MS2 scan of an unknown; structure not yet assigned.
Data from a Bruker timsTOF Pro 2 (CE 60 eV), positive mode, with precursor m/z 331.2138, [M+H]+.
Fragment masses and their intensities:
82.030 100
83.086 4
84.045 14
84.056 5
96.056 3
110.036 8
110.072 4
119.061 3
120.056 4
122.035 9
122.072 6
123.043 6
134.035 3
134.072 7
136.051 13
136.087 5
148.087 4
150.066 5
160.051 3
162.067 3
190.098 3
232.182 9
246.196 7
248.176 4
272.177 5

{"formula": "C18H26N4O2", "smiles": "Cc1cc(C(=O)Nc2cc(C3CCC(C(C)(C)C)CC3)n[nH]2)on1"}
